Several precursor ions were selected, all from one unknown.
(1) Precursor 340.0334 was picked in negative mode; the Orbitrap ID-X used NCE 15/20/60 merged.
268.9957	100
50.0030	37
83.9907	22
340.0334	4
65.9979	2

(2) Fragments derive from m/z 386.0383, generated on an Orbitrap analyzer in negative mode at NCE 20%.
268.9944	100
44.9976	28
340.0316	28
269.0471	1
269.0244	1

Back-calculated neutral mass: 341.0407 from 340.0334 as [M-H]-, 341.0401 from 386.0383 as [M+HCOO]-.
What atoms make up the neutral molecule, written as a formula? C14H13ClFN3O2S
For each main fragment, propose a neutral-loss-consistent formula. from the [M-H]- precursor, 268.9957 C11H7ClFN2OS-, 83.9907 C3H2NS-
Elucidated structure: CCNC(=O)c1nc(C(=O)NCc2ccc(F)c(Cl)c2)cs1
